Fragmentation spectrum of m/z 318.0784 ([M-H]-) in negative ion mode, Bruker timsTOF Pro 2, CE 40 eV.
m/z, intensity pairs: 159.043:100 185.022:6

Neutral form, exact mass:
319.0854
Give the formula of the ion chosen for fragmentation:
C14H15F3NO2S-
Which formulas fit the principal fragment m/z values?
185.022 C9H4F3O-, 159.043 C8H6F3-
Which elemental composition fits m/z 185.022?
C9H4F3O-
Anyone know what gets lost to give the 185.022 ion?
C5H11NOS
Formula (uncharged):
C14H16F3NO2S
Rings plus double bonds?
6
Structural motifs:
amide; alcohol; thioether; benzene ring; trifluoromethyl
Any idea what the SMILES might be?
O=C(Cc1ccc(C(F)(F)F)cc1)NCC1(O)CCSC1
